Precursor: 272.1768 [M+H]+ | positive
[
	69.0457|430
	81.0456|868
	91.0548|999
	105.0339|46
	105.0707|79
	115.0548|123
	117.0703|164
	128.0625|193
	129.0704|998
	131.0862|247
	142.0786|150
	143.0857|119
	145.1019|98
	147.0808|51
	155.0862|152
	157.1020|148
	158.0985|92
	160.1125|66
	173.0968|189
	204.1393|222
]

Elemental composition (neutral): C16H21N3O
For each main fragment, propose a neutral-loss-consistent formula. 129.0704 C10H9+, 91.0548 C7H7+, 81.0456 C4H5N2+
Connectivity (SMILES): c1ccc(C2(CNCc3ncc[nH]3)CCOCC2)cc1
What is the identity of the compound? [(1H-imidazol-2-yl)methyl][(4-phenyloxan-4-yl)methyl]amine
MS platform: Bruker timsTOF Pro 2
Which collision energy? 40 eV
CCS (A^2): 163.8
